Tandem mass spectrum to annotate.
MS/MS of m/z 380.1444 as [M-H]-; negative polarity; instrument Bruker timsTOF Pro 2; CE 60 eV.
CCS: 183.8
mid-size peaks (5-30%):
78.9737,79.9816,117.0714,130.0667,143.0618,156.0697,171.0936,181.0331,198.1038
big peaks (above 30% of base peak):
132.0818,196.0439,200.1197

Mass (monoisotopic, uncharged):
381.1511
Peak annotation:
200.1197 C12H14N3-, 196.0439 C9H10NO2S-, 181.0331 C9H9O2S-, 171.0936 C11H11N2-, 156.0697 C10H8N2-, 143.0618 C9H7N2-, 130.0667 C9H8N-, 79.9816 H2NO2S-
Interpret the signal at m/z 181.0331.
C9H9O2S-
Formula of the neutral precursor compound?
C21H23N3O2S
Detected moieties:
sulfonamide, benzene ring, piperidine, imidazole
Structure, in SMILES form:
C1CN(S(=O)(=O)c2ccc3c(c2)CCC3)CCC1c1nc2ccccc2[nH]1
Compound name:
2-[1-(2,3-dihydro-1H-indene-5-sulfonyl)piperidin-4-yl]-1H-1,3-benzodiazole
